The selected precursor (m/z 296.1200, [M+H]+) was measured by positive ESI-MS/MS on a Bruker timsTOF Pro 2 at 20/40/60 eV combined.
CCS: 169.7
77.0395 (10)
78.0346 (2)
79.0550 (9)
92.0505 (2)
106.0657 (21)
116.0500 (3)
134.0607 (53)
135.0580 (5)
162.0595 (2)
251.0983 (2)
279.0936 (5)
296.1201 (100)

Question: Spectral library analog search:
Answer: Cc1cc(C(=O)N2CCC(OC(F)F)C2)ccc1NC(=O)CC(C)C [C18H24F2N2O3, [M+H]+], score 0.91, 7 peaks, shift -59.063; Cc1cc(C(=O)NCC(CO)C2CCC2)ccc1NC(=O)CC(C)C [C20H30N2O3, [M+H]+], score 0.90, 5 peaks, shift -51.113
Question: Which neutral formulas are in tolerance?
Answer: C9H16ClF2N7 (+1.2 ppm), C17H14FN3O (+2.1 ppm), C12H20F2NO3P (-7.3 ppm), C13H20ClF2NO2 (-7.9 ppm); 30 CHNOPSFCl formulas within 10 ppm
Question: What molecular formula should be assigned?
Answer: C17H14FN3O
Question: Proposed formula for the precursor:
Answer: C17H15FN3O+
Question: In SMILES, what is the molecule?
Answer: NC(=O)c1cccc(CNc2ccnc3c(F)cccc23)c1
